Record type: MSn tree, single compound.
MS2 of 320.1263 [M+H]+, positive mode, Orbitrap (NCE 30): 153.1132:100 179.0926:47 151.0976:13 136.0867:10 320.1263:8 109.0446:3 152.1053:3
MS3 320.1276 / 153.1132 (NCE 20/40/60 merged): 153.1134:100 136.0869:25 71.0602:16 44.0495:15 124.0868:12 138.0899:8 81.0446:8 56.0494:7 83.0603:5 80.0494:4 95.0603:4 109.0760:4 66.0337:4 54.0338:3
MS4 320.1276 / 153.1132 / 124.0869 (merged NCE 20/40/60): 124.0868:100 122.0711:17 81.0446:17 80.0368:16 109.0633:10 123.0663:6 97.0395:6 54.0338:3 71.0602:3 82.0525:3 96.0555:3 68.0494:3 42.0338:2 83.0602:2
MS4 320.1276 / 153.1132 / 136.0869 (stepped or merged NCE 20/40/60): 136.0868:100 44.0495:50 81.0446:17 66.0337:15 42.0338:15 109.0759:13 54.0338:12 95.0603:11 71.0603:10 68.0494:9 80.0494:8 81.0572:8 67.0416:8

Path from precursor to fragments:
C15H19ClN5O+, minus C8H6ClNO gives C7H13N4+, minus CH3N gives C6H10N3+
C15H19ClN5O+, minus C8H6ClNO gives C7H13N4+, minus H3N gives C7H10N3+
Question: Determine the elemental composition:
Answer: C15H18ClN5O
Question: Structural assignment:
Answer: Cc1ccc(NC(=O)NCc2ccnc(N(C)C)n2)cc1Cl
